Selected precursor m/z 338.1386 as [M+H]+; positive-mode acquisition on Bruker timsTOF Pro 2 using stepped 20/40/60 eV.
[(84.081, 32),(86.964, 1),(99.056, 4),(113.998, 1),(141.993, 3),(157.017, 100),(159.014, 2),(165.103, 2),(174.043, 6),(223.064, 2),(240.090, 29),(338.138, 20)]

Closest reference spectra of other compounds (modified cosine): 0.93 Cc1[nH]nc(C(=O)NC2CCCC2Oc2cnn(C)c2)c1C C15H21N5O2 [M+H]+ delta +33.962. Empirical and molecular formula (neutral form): C15H20ClN5O2. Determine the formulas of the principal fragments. 240.090 C11H15ClN3O+, 174.043 C6H9ClN3O+, 157.017 C6H6ClN2O+, 99.056 C4H7N2O+, 84.081 C5H10N+. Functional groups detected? amide; pyrazole; aryl chloride. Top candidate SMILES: c1nn(C)cc1OC1CCCC1NC(=O)c1[nH]nc(CC)c1Cl.
